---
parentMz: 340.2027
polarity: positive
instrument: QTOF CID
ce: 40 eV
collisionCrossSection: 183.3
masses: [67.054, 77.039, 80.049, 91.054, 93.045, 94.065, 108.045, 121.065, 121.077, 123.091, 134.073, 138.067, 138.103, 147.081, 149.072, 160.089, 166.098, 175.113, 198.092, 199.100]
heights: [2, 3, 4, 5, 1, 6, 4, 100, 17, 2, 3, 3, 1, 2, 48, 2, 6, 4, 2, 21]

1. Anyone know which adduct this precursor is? [M+H]+
2. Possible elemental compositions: C17H26FN3O3 (-1.2 ppm), C11H27FN7O2P (+1.9 ppm), C20H25N3O2 (+2.2 ppm), C13H30FN5S2 (+8.1 ppm), C10H29N9S2 (-9.8 ppm); 29 CHNOPSFCl formulas within 10 ppm
3. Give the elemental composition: C20H25N3O2
4. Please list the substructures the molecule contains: amide, methoxy, benzene ring, pyrazole
5. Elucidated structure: c1cc(OC)ccc1C1(CNC(=O)c2cn(C)nc2C2CC2)CCC1
